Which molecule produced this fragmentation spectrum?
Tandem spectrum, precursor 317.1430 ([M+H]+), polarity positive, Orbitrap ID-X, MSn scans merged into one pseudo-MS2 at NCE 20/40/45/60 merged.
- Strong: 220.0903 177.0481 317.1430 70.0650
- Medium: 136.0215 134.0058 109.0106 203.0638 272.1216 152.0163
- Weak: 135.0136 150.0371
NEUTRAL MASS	316.1358
FORMULA	C16H20N4OS
SMILES	c12ccccc1snc2N1CCN(C2CCCNC2=O)CC1
